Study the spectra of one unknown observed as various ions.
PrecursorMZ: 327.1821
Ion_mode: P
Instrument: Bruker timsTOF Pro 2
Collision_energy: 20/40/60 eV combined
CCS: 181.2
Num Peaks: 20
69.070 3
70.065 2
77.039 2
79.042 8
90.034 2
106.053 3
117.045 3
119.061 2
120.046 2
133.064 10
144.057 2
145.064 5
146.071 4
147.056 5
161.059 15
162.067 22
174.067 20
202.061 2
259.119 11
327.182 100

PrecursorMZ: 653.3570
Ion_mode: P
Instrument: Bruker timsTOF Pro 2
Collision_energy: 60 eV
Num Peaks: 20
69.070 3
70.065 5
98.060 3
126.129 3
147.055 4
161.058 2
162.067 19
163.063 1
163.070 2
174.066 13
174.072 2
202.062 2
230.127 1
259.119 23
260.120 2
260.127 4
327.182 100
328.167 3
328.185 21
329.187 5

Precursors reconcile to 326.1748 from 327.1821 as [M+H]+; 326.1749 from 653.3570 as [2M+H]+.
FORMULA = C18H22N4O2
FRAGMENTS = from the [M+H]+ precursor, 259.119 C13H15N4O2+, 174.067 C9H8N3O+, 162.067 C8H8N3O+, 133.064 C9H9O+, 79.042 C5H5N+
SMILES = CC(C1CC1)N(C(=O)COc1cccc(-n2cncn2)c1)C1CC1
